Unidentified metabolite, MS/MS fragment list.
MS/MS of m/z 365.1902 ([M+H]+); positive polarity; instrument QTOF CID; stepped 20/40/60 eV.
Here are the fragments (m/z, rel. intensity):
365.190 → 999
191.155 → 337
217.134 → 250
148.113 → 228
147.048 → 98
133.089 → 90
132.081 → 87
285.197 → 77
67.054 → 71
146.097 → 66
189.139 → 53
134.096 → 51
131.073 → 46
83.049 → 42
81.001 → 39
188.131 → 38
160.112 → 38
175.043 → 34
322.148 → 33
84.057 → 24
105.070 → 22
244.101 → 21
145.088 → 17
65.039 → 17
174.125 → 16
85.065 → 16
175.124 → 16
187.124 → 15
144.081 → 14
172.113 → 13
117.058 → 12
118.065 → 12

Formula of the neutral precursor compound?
C19H28N2O3S
What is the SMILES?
Cc1ccc(C)c(N2CCN(C(=O)CC3(CS(C)(=O)=O)CC3)CC2)c1
